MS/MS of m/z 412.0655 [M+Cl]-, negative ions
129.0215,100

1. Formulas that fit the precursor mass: C24H12FN3O (-0.9 ppm), C18H20ClN3O2S (-1.0 ppm), C13H21Cl2N7S (+1.3 ppm), C9H22ClFN7O2PS (-1.3 ppm); 61 CHNOPSFCl formulas within 5 ppm
2. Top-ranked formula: C18H20ClN3O2S
3. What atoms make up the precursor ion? C18H20Cl2N3O2S-
4. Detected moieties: sulfonamide, benzene ring, pyrazole, aryl chloride
5. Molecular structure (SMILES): Cc1ccc2cc(S(=O)(=O)NCCn3nc(C)c(Cl)c3C)ccc2c1
6. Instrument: Orbitrap ID-X
7. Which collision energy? 60% (normalized)
